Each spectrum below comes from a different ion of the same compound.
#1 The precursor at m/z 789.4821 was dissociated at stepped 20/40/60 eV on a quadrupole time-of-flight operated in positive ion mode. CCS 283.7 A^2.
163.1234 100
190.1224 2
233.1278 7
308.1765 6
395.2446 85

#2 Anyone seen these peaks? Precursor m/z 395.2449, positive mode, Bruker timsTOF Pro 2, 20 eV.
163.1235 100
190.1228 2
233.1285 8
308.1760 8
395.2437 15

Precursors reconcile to 394.2374 from 789.4821 as [2M+H]+; 394.2376 from 395.2449 as [M+H]+.
1. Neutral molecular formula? C23H30N4O2
2. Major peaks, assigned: from the [2M+H]+ precursor, 395.2446 C23H31N4O2+; 308.1765 C19H22N3O+; 233.1278 C13H17N2O2+; 163.1234 C10H15N2+
3. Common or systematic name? N-({4-[(morpholin-4-yl)methyl]phenyl}methyl)-4-phenylpiperazine-1-carboxamide
4. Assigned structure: O=C(NCc1ccc(CN2CCOCC2)cc1)N1CCN(c2ccccc2)CC1
